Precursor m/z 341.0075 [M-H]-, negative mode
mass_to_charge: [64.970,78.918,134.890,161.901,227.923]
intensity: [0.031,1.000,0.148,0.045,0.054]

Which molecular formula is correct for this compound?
C12H15BrN4OS
Proposed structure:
Brc1cc2ncnc(NCCN3CCOCC3)c2s1
Instrument:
Orbitrap ID-X
CE:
NCE 60
